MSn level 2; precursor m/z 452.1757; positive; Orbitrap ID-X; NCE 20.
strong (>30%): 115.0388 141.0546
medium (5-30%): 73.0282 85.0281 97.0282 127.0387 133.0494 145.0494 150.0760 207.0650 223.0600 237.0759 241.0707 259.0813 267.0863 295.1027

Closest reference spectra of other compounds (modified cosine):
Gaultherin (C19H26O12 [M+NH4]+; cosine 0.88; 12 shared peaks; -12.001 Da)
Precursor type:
[M+NH4]+
Monoisotopic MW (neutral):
434.1424
Assigned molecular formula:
C18H26O12
Exercise: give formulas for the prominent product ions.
237.0759 C12H13O5+; 145.0494 C6H9O4+; 141.0546 C7H9O3+; 133.0494 C5H9O4+; 127.0387 C6H7O3+; 115.0388 C5H7O3+; 97.0282 C5H5O2+; 73.0282 C3H5O2+
Assigned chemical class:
Carbohydrates and carbohydrate conjugates
What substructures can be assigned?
phenol; alcohol; methoxy; glycoside; benzene ring
Known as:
2-(4-Hydroxy-3-methoxyphenoxy)-6-[(3,4,5-trihydroxyoxan-2-yl)oxymethyl]oxane-3,4,5-triol
Molecular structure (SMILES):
COc1cc(OC2OC(COC3OCC(O)C(O)C3O)C(O)C(O)C2O)ccc1O
Reported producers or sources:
Atractylodes lancea, Atractylodes japonica
